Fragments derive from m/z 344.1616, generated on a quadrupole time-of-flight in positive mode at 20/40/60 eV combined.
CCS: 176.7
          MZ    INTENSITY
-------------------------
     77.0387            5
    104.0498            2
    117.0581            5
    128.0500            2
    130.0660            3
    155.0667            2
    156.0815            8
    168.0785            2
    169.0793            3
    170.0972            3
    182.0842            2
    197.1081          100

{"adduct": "[M+H]+", "formula": "C18H21N3O4", "fragments": "197.1081 C13H13N2+; 77.0387 C6H5+", "smiles": "n1(-c2ccccc2)nc(COC(=O)CN(C)C(=O)OC)c2c1CCC2", "name": "{1-phenyl-1H,4H,5H,6H-cyclopenta[c]pyrazol-3-yl}methyl 2-[(methoxycarbonyl)(methyl)amino]acetate"}
